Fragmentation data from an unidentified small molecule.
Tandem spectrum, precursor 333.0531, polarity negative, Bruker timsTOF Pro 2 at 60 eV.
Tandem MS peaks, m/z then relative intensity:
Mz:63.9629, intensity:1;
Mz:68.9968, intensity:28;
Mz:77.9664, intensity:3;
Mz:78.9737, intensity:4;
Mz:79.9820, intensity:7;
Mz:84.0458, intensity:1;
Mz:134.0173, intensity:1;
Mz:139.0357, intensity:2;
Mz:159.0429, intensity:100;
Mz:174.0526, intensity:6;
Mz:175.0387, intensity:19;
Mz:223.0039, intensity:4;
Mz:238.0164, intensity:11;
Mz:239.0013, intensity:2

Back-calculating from [M-H]-, 333.0531 + 1.0073 yields a neutral mass of 334.0604 Da.
For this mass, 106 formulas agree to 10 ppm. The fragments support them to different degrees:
C9H19ClN2O7S +0.7 ppm, 100%
C13H13F3N2O3S +1.4 ppm, 100%
C11H10N8O3S +2.2 ppm, 100%
The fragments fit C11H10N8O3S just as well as C13H13F3N2O3S, but the true formula is C13H13F3N2O3S (+1.4 ppm, RDBE 7).
Assign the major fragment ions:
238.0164 C8H7F3NO2S-, loss of C5H5NO
159.0429 C8H6F3-, loss of C5H6N2O3S
79.9820 H2NO2S-, loss of C13H10F3NO
78.9737 HNO2S-, loss of C13H11F3NO
77.9664 NO2S-, loss of C13H12F3NO
68.9968 CF3-, loss of C12H12N2O3S
Here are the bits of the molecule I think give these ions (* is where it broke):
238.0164 *NS(=O)(=O)c1ccc(CC(F)(F)F)cc1
159.0429 *c1ccc(CC(F)(F)F)cc1
79.9820 *NS(*)(=O)=O
78.9737 *NS(*)(=O)=O
The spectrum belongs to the C13H13F3N2O3S compound Cc1noc(NS(=O)(=O)c2ccc(CC(F)(F)F)cc2)c1C.
